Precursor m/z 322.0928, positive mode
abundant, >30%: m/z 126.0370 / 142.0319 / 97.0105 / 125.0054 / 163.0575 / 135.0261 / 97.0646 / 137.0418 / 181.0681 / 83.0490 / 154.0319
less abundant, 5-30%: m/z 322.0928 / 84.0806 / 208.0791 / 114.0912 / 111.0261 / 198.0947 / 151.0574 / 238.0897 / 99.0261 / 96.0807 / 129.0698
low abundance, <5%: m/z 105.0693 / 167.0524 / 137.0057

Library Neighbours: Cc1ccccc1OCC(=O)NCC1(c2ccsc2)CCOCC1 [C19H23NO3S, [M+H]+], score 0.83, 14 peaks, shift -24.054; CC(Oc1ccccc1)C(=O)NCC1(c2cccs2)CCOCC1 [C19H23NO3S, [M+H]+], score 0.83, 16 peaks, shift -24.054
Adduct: [M+H]+
Neutral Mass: 321.0857
Formula: C16H19NO2S2
Smiles: O=C(Cc1cccs1)NCC1(c2cccs2)CCOCC1
Instrument: Orbitrap ID-X
Collision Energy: NCE 30%
